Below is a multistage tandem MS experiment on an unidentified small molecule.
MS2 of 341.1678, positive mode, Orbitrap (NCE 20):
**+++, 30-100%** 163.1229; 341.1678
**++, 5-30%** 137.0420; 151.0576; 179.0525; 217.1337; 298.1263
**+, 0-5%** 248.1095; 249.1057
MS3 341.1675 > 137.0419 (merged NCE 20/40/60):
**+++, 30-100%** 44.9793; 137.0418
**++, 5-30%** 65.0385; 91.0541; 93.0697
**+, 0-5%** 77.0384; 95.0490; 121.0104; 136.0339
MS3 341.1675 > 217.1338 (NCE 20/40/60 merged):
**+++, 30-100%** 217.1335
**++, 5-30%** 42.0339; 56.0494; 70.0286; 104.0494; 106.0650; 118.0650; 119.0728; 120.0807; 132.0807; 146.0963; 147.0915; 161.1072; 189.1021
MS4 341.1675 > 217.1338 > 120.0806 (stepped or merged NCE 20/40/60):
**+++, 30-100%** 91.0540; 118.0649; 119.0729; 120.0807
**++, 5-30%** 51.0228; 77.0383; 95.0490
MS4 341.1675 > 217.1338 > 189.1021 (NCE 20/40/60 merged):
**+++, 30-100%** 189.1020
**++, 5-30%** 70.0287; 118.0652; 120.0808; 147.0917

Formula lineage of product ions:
C20H25N2OS+ -(C12H16N2O)-> C8H9S+
C20H25N2OS+ -(C7H8S)-> C13H17N2O+ -(C5H7NO)-> C8H10N+
C20H25N2OS+ -(C7H8S)-> C13H17N2O+ -(C2H4)-> C11H13N2O+
Which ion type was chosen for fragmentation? [M+H]+. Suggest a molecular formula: C20H24N2OS. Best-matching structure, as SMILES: Cc1ccc(SCCC(=O)N2CCN(c3ccccc3)CC2)cc1.
